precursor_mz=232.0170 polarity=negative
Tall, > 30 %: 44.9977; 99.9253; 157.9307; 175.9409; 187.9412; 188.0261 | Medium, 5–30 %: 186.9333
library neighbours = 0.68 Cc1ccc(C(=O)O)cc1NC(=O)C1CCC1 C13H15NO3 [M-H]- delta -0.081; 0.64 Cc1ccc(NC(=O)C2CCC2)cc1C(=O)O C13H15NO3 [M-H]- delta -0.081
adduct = [M-H]-
formula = C12H8ClNO2
groups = carboxylic acid, benzene ring, pyridine, aryl chloride
smiles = O=C(O)c1cc(-c2ccccn2)ccc1Cl
instrument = Orbitrap ID-X
collision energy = stepped or merged NCE 15/20/60
